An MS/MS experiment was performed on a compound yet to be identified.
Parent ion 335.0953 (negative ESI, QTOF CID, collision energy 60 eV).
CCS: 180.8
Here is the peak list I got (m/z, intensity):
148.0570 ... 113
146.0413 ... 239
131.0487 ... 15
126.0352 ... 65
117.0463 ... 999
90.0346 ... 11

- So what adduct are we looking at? [M-H]-
- From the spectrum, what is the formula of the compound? C18H13FN4O2
- Write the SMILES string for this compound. O=C(Cc1c[nH]c2cc(F)ccc12)Nc1ccc(-c2nnco2)cc1
